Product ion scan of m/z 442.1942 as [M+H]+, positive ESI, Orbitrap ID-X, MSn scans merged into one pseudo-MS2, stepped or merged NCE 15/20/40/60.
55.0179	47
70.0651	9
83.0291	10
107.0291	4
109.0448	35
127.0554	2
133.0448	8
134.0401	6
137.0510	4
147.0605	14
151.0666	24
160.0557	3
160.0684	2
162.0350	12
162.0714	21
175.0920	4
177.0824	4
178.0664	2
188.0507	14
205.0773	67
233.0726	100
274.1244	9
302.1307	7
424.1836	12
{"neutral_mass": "441.1864", "formula": "C24H25F2N3O3", "diagnostic_ions": "109.0448 = fluorobenzyl; 70.0651 = pyrrolinium (proline/pyrrolidine immonium)", "smiles": "Cc1cc(-c2noc(CCC(=O)N3CCCC3CC(O)c3ccc(F)cc3)n2)ccc1F"}
